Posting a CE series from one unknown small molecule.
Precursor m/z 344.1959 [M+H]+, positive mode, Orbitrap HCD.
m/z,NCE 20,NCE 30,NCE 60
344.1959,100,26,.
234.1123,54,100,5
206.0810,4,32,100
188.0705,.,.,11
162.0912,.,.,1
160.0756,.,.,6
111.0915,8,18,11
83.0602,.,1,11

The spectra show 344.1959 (C19H26N3O3+) as the strongest signal at low energy, with 206.0810 (C11H12NO3+) taking its place at high energy.
1. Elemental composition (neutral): C19H25N3O3
2. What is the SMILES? CCOC(=O)C1=C(C)NC2=C(C(=O)CCC2)C1c1cnn(CC)c1C
